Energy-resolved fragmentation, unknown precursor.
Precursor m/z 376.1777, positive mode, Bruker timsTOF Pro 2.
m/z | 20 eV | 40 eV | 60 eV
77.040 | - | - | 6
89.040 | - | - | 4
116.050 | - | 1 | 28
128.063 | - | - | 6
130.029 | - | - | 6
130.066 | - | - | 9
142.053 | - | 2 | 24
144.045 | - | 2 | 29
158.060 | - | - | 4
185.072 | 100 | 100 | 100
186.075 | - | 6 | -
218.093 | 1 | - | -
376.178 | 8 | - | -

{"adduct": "[M+H]+", "fragments": "185.072 C11H9N2O+, 144.045 C9H6NO+, 142.053 C9H6N2+", "formula": "C21H21N5O2", "smiles": "Cn1cc(C(=O)N2CCN(C(=O)c3ccccn3)CC2)c(-c2ccccc2)n1"}
